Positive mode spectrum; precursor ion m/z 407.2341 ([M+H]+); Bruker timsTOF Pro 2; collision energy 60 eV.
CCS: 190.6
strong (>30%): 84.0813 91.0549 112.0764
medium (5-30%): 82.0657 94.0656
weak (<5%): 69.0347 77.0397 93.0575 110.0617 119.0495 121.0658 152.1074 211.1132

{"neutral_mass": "406.2256", "precursor_ion": "C25H31N2O3+", "fragments": "112.0764 C6H10NO+, 91.0549 C7H7+, 84.0813 C5H10N+", "diagnostic_ions": "91.0549 = benzyl/tropylium; 84.0813 = tetrahydropyridinium (piperidine type)", "formula": "C25H30N2O3", "rdbe": "12", "groups": "amide, benzene ring, piperidine", "smiles": "O=C(NCCc1ccc(OCc2ccccc2)cc1)C1CCN(C(=O)C2CC2)CC1"}
